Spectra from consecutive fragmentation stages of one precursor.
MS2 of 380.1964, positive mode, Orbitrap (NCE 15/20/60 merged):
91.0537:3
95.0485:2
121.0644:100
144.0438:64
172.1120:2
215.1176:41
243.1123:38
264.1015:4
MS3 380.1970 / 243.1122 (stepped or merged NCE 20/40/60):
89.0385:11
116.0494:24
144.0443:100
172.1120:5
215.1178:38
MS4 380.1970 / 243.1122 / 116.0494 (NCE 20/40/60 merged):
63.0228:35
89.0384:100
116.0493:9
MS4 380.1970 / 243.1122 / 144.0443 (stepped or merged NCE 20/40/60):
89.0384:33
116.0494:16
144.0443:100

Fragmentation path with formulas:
C22H26N3O3+, minus C8H11NO gives C14H15N2O2+, minus C6H9NO2 gives C8H6N+
C22H26N3O3+, minus C8H11NO gives C14H15N2O2+, minus C5H9NO gives C9H6NO+
Adduct: [M+H]+
Formula: C22H25N3O3
Name: EiM08-08769
Smiles: COc1ccc(CNC(=O)C(NC(=O)c2cc3ccccc3[nH]2)C(C)C)cc1
